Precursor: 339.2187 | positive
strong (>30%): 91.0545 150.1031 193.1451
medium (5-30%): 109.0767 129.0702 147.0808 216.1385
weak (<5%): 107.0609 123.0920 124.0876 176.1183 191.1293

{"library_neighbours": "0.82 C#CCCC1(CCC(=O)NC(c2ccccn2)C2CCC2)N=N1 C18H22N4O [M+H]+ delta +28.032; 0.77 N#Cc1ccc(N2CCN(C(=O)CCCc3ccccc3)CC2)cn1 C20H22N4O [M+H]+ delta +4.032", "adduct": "[M+H]+", "candidate_formulas": "C20H26N4O (+2.3 ppm), C15H26F4N4 (+6.1 ppm), C18H36Cl2O (-8.6 ppm); 24 CHNOPSFCl formulas within 10 ppm", "formula": "C20H26N4O", "precursor_ion": "C20H27N4O+", "diagnostic_ions": "91.0545 = benzyl/tropylium", "rdbe": "10", "smiles": "Cc1cnc(C)c(N2CCN(C(=O)CCCc3ccccc3)CC2)n1", "instrument": "Bruker timsTOF Pro 2", "collision_energy": "40 eV", "ccs": "174.5"}
